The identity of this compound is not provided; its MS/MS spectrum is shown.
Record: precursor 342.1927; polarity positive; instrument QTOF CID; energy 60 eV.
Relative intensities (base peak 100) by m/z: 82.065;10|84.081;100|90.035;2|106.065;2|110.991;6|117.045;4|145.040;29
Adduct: [M+H]+
Precursor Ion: C18H24N5O2+
Formula: C18H23N5O2
Rdbe: 10
Groups: amide; tertiary amine; benzene ring; pyrrolidine; pyrazole
Smiles: CN1CCCC1C(=O)NCC1CN(C(=O)c2n[nH]c3ccccc23)C1
